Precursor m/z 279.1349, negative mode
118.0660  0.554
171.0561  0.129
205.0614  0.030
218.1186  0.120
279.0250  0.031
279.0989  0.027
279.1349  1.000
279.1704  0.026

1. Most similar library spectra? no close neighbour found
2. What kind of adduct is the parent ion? [M-H]-
3. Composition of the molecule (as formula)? C14H20N2O4
4. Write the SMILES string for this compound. CC(C)(C)OC(=O)Nc1ccc(C(N)CC(=O)O)cc1
5. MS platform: Orbitrap ID-X
6. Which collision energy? NCE 20
